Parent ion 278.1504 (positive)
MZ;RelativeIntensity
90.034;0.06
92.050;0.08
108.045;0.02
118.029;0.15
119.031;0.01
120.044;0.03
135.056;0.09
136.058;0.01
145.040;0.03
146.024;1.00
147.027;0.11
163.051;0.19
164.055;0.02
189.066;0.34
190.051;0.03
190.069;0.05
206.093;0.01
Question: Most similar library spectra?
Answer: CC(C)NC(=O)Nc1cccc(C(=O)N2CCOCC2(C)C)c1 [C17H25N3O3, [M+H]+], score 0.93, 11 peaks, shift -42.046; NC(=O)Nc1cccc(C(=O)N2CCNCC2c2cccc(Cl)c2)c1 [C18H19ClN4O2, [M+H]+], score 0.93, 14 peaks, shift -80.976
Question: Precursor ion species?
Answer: [M+H]+
Question: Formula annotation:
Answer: C14H19N3O3
Question: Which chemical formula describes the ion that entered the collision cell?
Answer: C14H20N3O3+
Question: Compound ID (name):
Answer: [3-(3,3-dimethylmorpholine-4-carbonyl)phenyl]urea
Question: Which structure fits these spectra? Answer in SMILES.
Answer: CC1(C)COCCN1C(=O)c1cccc(NC(N)=O)c1
Question: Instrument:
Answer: Bruker timsTOF Pro 2
Question: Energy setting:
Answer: 40 eV
Question: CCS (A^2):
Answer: 164.0
